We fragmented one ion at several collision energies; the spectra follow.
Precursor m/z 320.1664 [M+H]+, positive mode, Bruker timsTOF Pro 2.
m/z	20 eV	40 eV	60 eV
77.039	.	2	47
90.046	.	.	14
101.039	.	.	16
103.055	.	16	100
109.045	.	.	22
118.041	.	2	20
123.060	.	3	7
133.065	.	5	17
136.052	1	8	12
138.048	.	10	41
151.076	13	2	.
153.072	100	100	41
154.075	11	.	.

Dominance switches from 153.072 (C9H10FO+) to 103.055 (C8H7+) across the collision energy range.
{"fragments": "153.072 C9H10FO+, 151.076 C9H11O2+, 138.048 C8H7FO+, 136.052 C8H8O2+, 133.065 C9H9O+, 118.041 C8H6O+, 109.045 C7H6F+, 103.055 C8H7+", "formula": "C18H22FNO3", "smiles": "c1(CNC(C)c2ccc(OC)cc2F)cccc(OC)c1OC", "name": "[(2,3-dimethoxyphenyl)methyl][1-(2-fluoro-4-methoxyphenyl)ethyl]amine"}
